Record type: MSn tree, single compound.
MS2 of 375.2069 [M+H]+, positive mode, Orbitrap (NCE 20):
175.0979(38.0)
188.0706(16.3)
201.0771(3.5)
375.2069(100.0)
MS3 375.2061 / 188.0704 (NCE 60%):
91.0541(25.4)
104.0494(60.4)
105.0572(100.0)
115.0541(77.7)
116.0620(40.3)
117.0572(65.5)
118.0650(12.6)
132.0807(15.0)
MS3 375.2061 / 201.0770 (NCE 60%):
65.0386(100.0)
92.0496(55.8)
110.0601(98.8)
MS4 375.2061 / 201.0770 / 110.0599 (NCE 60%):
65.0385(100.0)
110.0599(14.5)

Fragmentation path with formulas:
C24H27N2O2+, minus C13H17N gives C11H10NO2+
C24H27N2O2+, minus C12H16N gives C12H11NO2+, minus C6H3O gives C6H8NO+
Formula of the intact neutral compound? C24H26N2O2
Propose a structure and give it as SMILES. O=C1CCCc2cc(C(=O)N3CC(c4ccccc4)C4CCCC43)ccc2N1
